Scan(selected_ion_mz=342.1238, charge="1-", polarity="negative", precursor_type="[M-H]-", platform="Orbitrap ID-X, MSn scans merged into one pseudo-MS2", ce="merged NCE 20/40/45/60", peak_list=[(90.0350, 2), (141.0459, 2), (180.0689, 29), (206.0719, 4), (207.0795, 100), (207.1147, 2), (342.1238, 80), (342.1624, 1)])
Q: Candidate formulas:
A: C12H23ClFN3O5 (+0.1 ppm), C21H17N3O2 (-2.9 ppm), C12H19FN7O2P (-3.2 ppm), C15H22ClF4NO (-4.5 ppm), C12H24F2N3O2PS (+4.6 ppm); 30 CHNOPSFCl formulas within 5 ppm
Q: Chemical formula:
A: C21H17N3O2
Q: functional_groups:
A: aniline nitrogen, benzene ring, imidazole
Q: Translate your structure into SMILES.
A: c1cc(NCc2ccc3c(c2)OCO3)cc(-c2nc3ccccc3[nH]2)c1
